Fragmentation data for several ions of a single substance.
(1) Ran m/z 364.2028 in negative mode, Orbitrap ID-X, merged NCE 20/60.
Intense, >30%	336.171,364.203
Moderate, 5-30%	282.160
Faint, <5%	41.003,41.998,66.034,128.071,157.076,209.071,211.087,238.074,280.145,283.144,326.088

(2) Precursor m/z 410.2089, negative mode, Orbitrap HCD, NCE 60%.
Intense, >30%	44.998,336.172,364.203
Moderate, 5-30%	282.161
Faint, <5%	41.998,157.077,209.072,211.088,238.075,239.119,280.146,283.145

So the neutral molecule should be 365.2101 from 364.2028 as [M-H]-, 365.2107 from 410.2089 as [M+HCOO]-.
FORMULA	C22H27N3O2
FRAGMENTS	from the [M-H]- precursor, 336.171 C20H22N3O2-; 282.160 C17H20N3O-; 211.087 C13H11N2O-; 157.076 C10H9N2-; 66.034 C4H4N-
SMILES	Cc1ccc2c(C(=O)N3CCCCCC3)cc(NC(=O)C3CCC3)cc2n1
NAME	N-[5-(AZEPANE-1-CARBONYL)-2-METHYLQUINOLIN-7-YL]CYCLOBUTANECARBOXAMIDE
